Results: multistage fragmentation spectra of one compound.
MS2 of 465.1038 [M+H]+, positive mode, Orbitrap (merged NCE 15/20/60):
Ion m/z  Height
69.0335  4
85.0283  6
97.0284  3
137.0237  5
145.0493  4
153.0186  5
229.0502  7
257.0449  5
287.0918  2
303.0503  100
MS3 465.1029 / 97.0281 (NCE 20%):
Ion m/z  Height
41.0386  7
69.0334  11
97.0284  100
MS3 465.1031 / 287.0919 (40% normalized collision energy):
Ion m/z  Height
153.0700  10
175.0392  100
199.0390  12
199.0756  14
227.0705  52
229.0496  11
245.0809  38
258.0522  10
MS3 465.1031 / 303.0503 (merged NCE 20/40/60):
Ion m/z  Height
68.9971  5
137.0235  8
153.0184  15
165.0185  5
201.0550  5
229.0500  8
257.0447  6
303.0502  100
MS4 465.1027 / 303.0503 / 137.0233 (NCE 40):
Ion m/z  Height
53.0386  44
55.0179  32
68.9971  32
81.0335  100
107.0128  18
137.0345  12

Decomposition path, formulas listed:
C21H21O12+, minus C16H16O10 gives C5H5O2+
C21H21O12+, minus C6H10O5 gives C15H11O7+
formula: C21H20O12
np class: Shikimates and Phenylpropanoids / Flavonoids
smiles: O=c1c(OC2OC(CO)C(O)C(O)C2O)c(-c2ccc(O)c(O)c2)oc2cc(O)cc(O)c12
reported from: Hypericum perforatum, Malus pumila, Malus domestica and others
